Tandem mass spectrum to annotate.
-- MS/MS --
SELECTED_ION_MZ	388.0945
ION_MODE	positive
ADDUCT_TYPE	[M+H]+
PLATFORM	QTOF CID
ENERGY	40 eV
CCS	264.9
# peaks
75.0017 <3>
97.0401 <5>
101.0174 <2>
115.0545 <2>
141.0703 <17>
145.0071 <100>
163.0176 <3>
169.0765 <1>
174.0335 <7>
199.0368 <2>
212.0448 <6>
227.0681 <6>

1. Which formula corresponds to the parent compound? C16H16F3N3O3S
2. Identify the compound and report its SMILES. Cn1ccc(S(=O)(=O)N2CC=C(c3cccc(OC(F)(F)F)c3)CC2)n1
